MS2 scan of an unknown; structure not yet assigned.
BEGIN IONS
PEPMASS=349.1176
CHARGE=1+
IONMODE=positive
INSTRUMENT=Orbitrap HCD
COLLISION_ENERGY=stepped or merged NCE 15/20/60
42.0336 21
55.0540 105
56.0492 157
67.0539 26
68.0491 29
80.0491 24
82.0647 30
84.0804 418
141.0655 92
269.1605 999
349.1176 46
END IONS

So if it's [M+H]+, the molecule itself is 349.1176 - 1.0073 = 348.1103 Da.
For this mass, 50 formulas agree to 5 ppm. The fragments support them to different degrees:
C12H20N4O6S -0.1 ppm, 100%
C10H22F2N4O3S2 +0.5 ppm, 94%
C9H21FN4O7S -3.4 ppm, 94%
Consensus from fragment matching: C12H20N4O6S (-0.1 ppm error, RDBE 5).
Breaking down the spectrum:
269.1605 C12H21N4O3+, loss of sulfur trioxide (O3S)
141.0655 C6H9N2O2+, loss of C6H12N2O4S
84.0804 C5H10N+, loss of C7H11N3O6S; tetrahydropyridinium (piperidine type)
56.0492 C3H6N+, loss of C9H15N3O6S
55.0540 C4H7+, loss of C8H14N4O6S
The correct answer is Relebactam, C12H20N4O6S, SMILES O=C(NC1CCNCC1)C1CCC2CN1C(=O)N2OS(=O)(=O)O.
Stereochemistry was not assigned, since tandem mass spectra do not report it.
